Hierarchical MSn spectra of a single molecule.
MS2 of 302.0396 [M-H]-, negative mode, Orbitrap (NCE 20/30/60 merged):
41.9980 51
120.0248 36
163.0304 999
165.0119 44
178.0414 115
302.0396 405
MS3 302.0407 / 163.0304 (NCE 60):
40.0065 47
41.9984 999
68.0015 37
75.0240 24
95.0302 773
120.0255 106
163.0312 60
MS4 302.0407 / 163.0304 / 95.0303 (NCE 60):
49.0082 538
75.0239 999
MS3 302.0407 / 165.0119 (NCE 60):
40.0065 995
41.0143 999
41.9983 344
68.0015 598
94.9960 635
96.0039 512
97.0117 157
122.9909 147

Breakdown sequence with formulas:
C14H9FN3O2S-, minus C7H4FNO gives C7H5N2OS-
{"formula": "C14H10FN3O2S", "smiles": "O=C(Nc1nnc(Cc2cccs2)o1)c1ccc(F)cc1"}
